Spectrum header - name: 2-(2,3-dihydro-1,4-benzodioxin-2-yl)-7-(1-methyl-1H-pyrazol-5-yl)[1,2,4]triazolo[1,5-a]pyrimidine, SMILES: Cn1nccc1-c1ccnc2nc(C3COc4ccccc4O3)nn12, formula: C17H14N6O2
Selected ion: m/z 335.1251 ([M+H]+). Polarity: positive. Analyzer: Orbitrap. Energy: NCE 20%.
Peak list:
227.104   215 = C11H11N6+
335.125   1000 = C17H15N6O2+
